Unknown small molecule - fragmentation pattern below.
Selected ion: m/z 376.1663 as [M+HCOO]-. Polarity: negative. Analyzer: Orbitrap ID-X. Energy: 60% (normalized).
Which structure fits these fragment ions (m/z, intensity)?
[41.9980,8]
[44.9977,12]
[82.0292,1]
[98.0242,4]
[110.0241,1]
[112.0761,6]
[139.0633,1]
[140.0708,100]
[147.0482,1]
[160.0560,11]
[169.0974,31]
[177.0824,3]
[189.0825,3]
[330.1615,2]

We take [M+HCOO]-, so the intact neutral weighs 376.1663 - 44.9982 = 331.1681 Da.
With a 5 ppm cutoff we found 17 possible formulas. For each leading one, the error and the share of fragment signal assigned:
C16H21F4N3 +2.8 ppm, 99%
C14H18FN9 +3.6 ppm, 99%
C18H22FN3O2 -4.6 ppm, 99%
Fragment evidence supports C18H22FN3O2 and C16H21F4N3 equally; accepted formula C18H22FN3O2 at -4.6 ppm with RDBE 9.
Given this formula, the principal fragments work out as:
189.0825 C11H10FN2-, loss of C8H13NO4
177.0824 C10H10FN2-, loss of C9H13NO4
169.0974 C8H13N2O2-, loss of C11H10FNO2
160.0560 C10H7FN-, loss of C9H16N2O4
140.0708 C7H10NO2-, loss of C12H13FN2O2
112.0761 C6H10NO-, loss of C13H13FN2O3
98.0242 C4H4NO2-, loss of C15H19FN2O2
41.9980 CNO-, loss of C18H23FN2O3; cyanate
Answer: C18H22FN3O2, C(C)(C)NC(=O)C1CC(=O)N(CCc2c[nH]c3ccc(F)cc23)C1
